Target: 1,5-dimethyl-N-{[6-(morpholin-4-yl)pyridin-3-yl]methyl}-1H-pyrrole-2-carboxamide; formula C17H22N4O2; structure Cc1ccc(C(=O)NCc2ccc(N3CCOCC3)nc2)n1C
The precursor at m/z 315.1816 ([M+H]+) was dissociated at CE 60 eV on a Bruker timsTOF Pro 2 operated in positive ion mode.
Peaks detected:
S (> 30 %)	106.0657 122.0609 133.0767 134.0848 176.0831
M (5–30 %)	77.0393 92.0500 94.0657 119.0609 120.0685 121.0762 132.0693 133.0402 177.1029
Ion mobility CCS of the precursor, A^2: 183.8
